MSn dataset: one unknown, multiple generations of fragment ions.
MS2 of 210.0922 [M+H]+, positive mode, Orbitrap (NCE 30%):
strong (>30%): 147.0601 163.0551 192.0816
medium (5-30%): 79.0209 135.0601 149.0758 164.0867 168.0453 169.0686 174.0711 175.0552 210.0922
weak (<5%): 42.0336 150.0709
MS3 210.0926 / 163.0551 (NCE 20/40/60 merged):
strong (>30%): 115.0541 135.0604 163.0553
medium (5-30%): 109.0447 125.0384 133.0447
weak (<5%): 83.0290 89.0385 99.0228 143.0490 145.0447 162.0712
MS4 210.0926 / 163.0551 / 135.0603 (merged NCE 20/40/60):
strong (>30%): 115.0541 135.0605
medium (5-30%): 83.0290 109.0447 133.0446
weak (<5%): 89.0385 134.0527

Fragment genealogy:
C11H13FNO2+, minus CH5NO gives C10H8FO+, minus CO gives C9H8F+
1. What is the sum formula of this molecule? C11H12FNO2
2. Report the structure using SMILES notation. C(=O)(O)C1CNCC1c1cccc(F)c1
